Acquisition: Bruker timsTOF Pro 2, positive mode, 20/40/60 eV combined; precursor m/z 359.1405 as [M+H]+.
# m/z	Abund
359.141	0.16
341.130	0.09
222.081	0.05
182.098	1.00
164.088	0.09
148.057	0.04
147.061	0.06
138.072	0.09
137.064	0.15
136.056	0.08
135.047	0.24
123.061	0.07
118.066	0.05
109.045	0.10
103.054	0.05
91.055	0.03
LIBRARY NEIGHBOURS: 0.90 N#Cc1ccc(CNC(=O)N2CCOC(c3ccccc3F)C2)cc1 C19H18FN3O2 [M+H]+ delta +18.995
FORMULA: C19H19FN2O4
PRECURSOR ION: C19H20FN2O4+
FRAGMENTS: 182.098 C10H13FNO+, 164.088 C10H11FN+, 137.064 C8H8FN+, 135.047 C8H6FN+, 109.045 C7H6F+
SMILES: O=C(O)c1cccc(CNC(=O)N2CCOC(c3ccc(F)cc3)C2)c1
